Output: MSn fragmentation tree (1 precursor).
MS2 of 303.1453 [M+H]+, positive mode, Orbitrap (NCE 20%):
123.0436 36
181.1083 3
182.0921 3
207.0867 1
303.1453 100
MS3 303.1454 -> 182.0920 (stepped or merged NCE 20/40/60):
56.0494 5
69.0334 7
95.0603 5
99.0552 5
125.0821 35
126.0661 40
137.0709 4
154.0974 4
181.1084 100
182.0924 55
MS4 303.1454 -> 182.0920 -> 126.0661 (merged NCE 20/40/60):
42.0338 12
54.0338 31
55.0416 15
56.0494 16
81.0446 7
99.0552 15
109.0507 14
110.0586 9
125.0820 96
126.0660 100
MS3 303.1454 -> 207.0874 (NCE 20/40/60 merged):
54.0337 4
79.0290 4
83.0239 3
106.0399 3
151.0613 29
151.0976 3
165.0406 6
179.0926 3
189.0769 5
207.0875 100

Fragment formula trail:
C15H19N4O3+ -(C6H8O)-> C9H11N4O2+
What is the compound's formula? C15H18N4O3. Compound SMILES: N1C(=O)C(C)Cc2c(NC(=O)c3cc(C)oc3C)nn(C)c21.
